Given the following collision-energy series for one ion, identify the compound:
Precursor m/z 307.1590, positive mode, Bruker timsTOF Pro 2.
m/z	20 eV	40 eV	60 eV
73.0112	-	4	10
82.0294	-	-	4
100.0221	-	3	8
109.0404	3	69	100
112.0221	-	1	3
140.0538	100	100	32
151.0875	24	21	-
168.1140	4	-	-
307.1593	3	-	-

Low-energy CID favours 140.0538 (C7H10NS+), whereas high-energy CID favours 109.0404 (C5H5N2O+).
{"adduct": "[M+H]+", "fragments": "151.0875 C8H11N2O+, 140.0538 C7H10NS+, 109.0404 C5H5N2O+", "formula": "C15H22N4OS", "smiles": "Cc1cnc(C(C)(C)NC(=O)c2cnn(C(C)C)c2C)s1"}
